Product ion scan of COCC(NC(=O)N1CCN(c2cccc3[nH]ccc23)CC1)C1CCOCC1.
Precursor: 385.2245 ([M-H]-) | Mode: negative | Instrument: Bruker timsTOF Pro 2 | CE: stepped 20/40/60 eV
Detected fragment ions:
200.119:100% = C12H14N3-
385.225:79% = C21H29N4O3-
130.053:15%
143.061:6% = C9H7N2-
CCS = 207.6
